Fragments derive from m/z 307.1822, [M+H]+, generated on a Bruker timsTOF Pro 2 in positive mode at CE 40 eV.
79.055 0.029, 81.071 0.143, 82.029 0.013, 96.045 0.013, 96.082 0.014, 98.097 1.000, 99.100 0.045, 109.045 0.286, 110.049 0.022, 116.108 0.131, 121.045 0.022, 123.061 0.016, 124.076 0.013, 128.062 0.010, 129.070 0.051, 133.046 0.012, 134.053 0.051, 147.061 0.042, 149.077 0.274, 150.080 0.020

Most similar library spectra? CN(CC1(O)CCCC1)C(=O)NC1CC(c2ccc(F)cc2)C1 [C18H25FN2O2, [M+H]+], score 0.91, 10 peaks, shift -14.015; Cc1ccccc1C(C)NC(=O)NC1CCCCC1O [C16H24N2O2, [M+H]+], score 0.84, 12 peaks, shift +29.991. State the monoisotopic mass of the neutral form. 306.1744. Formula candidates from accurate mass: C19H27ClO (-0.4 ppm), C17H23FN2O2 (+1.9 ppm), C15H28FO3P (-3.5 ppm), C12H24ClFN6 (+4.6 ppm); 18 CHNOPSFCl formulas within 10 ppm. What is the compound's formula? C17H23FN2O2. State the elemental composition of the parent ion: C17H24FN2O2+. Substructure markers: 109.045 = fluorobenzyl. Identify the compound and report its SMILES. CC1CC(O)CN(C(=O)NC2CC(c3ccc(F)cc3)C2)C1.
